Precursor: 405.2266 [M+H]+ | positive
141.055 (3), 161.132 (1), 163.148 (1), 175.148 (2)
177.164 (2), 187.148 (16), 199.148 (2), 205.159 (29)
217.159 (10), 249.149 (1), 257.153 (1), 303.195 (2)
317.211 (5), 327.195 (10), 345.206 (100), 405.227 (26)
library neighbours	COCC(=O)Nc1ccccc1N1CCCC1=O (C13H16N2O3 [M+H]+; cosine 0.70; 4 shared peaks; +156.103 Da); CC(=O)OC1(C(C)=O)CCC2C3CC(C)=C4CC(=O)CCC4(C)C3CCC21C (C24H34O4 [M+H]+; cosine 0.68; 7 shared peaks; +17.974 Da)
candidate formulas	C19H36F4S2 (-0.3 ppm), C16H35ClF2N4OS (+1.3 ppm), C23H32O6 (-1.4 ppm); 38 CHNOPSFCl formulas within 5 ppm
formula	C23H32O6
fragments	345.206 C21H29O4+; 327.195 C21H27O3+; 217.159 C15H21O+; 205.159 C14H21O+; 187.148 C14H19+
class	Naphthopyrans
groups	ester; ketone
smiles	CC(=O)OC1CC(=O)C2(C)C3CC4=C(OC(C)CC4=O)OC3(C)CCC2C1(C)C
instrument	Orbitrap ID-X
collision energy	20% (normalized)
